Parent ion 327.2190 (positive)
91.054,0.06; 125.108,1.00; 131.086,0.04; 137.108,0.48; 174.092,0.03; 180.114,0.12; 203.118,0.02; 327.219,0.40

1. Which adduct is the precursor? [M+H]+
2. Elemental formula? C19H26N4O
3. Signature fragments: 91.054 = benzyl/tropylium
4. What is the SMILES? CCn1nc(C)c(CNC(=O)N2CC(C)C2c2ccccc2)c1C
5. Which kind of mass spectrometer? Bruker timsTOF Pro 2
6. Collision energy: 20 eV
7. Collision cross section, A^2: 183.6
